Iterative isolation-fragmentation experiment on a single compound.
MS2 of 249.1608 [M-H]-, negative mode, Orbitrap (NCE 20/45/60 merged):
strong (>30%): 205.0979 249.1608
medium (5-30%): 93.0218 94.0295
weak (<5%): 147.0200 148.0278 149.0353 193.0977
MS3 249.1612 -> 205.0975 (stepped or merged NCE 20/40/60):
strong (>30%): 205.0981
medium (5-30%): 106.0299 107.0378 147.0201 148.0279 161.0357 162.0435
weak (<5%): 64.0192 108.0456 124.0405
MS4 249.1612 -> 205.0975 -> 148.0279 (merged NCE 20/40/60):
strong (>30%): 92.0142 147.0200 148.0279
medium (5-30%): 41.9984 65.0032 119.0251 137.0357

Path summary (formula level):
C14H21N2O2- -(C3H8)-> C11H13N2O2- -(C4H9)-> C7H4N2O2-
Q: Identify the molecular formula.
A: C14H22N2O2
Q: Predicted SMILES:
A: CC(C)CN(CC(C)C)C(=O)c1cncc(O)c1
